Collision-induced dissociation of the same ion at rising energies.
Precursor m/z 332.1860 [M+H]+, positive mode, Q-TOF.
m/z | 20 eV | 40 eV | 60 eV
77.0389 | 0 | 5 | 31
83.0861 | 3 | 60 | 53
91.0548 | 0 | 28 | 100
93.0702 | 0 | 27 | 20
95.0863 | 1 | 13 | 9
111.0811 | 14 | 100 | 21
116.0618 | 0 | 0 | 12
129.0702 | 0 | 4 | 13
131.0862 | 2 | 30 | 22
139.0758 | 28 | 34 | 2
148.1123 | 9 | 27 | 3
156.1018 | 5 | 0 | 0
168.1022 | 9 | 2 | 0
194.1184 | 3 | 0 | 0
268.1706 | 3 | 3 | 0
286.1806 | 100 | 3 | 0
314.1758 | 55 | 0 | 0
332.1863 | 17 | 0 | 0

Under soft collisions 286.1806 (C18H24NO2+) leads; under hard collisions 91.0548 (C7H7+) leads.
For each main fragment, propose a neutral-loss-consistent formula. 314.1758 C19H24NO3+; 286.1806 C18H24NO2+; 148.1123 C10H14N+; 139.0758 C8H11O2+; 131.0862 C10H11+; 129.0702 C10H9+; 116.0618 C9H8+; 111.0811 C7H11O+. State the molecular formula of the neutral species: C19H25NO4. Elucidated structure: CCC(CNC(=O)C12CCCC1OCC2)(C(=O)O)c1ccccc1.
